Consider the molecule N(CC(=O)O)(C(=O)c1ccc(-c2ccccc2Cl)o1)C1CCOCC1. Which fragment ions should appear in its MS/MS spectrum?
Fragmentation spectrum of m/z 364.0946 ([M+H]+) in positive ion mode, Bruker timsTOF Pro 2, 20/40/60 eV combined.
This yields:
m_z <- c(114.092, 149.016, 205.006, 234.033, 262.027, 280.038, 364.095)
RelativeIntensity <- c(0.027, 0.680, 1.000, 0.030, 0.023, 0.268, 0.033)
ann <- c("C6H12NO+", "C9H6Cl+", "C11H6ClO2+", "C12H9ClNO2+", "C13H9ClNO3+", "C13H11ClNO4+", "C18H19ClNO5+")
